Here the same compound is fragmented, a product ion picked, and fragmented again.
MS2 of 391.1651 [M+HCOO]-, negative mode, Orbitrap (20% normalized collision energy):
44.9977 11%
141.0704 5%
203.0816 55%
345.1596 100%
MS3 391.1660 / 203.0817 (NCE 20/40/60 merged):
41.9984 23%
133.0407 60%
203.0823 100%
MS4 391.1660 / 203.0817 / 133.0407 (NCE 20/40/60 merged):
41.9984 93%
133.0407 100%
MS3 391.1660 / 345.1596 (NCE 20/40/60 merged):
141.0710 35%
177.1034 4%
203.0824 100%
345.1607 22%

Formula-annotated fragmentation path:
C23H23N2O4-, minus C12H12O2 gives C11H11N2O2-, minus C4H6O gives C7H5N2O-
C23H23N2O4-, minus CH2O2 gives C22H21N2O2-
formula: C22H22N2O2
smiles: CC(C)C(=O)Nc1cccc(NC(=O)Cc2cccc3ccccc23)c1
name: 2-methyl-N-{3-[(1-naphthylacetyl)amino]phenyl}propanamide
